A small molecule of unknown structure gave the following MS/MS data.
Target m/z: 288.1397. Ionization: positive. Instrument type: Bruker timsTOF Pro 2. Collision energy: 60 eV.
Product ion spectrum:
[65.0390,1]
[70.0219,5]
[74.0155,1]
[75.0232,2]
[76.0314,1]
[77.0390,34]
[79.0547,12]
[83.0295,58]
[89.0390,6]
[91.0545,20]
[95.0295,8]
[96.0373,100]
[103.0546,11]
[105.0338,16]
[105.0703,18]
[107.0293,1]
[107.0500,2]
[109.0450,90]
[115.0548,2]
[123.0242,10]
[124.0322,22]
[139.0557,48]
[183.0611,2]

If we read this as [M+H]+, the neutral should be 288.1397 - 1.0073 = 287.1324 Da.
Accurate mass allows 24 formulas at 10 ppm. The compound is C17H18FNO2 (+0.9 ppm, 9 rings plus double bonds).
Diagnostic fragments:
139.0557 C8H8FO+, loss of C9H11NO
109.0450 C7H6F+, loss of C10H13NO2; fluorobenzyl
96.0373 C6H5F+, loss of C11H14NO2
83.0295 C5H4F+, loss of C12H15NO2
77.0390 C6H5+, loss of C11H14FNO2; phenyl
Q: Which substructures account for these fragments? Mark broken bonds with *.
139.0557 *Cc1cccc(OC)c1F
109.0450 *Cc1cccc(*)c1F
96.0373 *c1cccc(*)c1F
77.0390 *c1ccccc1*
The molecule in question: N-[(2-fluoro-3-methoxyphenyl)methyl]-3,4-dihydro-2H-1-benzopyran-3-amine (C17H18FNO2), SMILES COc1cccc(CNC2COc3ccccc3C2)c1F.
